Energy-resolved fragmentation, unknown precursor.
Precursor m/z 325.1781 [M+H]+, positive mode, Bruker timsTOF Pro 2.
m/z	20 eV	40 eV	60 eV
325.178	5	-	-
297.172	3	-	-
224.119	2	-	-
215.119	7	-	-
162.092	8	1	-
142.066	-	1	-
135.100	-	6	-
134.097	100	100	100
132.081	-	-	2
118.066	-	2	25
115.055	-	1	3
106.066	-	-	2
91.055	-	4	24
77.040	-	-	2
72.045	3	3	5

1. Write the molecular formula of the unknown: C17H20N6O
2. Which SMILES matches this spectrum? Cc1cnn(Cc2cn(C(C(=O)N(C)C)c3ccccc3)nn2)c1
3. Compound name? N,N-dimethyl-2-{4-[(4-methyl-1H-pyrazol-1-yl)methyl]-1H-1,2,3-triazol-1-yl}-2-phenylacetamide
